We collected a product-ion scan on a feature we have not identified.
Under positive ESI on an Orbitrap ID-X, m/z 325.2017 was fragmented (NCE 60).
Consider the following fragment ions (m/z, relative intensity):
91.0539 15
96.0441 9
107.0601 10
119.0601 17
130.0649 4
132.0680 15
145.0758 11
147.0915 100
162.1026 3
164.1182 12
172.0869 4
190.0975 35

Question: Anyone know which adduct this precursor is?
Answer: [M+H]+
Question: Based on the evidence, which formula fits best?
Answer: C19H24N4O
Question: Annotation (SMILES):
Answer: c1ccc(N2CCC(NC(=O)NCCCc3ccccc3)C2)nc1
